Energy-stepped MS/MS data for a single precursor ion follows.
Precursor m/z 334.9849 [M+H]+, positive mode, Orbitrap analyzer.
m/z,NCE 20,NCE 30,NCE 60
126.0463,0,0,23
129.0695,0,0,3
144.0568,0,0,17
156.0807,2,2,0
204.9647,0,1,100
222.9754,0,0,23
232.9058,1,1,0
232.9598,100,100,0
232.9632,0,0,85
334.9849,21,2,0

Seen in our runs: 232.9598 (C11H6BrO+) tops the low-energy scan, 204.9647 (C10H6Br+) tops the high-energy scan.
Give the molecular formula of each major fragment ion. 232.9598 C11H6BrO+; 204.9647 C10H6Br+; 126.0463 C10H6+. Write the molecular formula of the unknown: C14H11BrN2OS. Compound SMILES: O=C(NC1=NCCS1)c1cccc2c(Br)cccc12.
